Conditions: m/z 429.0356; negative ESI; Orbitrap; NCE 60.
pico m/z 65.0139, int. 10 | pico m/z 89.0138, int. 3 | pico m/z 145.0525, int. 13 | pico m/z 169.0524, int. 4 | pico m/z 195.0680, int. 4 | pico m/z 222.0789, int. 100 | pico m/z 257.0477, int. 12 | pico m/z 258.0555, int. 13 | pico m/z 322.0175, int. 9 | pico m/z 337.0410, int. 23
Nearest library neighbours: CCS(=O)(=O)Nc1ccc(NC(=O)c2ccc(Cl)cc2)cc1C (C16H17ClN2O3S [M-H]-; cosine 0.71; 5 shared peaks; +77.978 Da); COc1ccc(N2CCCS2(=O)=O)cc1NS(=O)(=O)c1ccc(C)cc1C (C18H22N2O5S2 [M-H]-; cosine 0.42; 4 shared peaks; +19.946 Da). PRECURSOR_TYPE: [M-H]-. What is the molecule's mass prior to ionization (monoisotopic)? 430.0424. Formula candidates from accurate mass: C17H19ClN2O5S2 (+1.1 ppm), C11H16Cl2F4N4O5 (-1.2 ppm), C26H8ClFN4 (+1.7 ppm), C18H18Cl2FN2O3P (+2.9 ppm); 174 CHNOPSFCl formulas within 5 ppm. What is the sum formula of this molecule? C17H19ClN2O5S2. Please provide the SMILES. COc1ccc(S(=O)(=O)Nc2ccc(Cl)c(N3CCCS3(=O)=O)c2)cc1C.
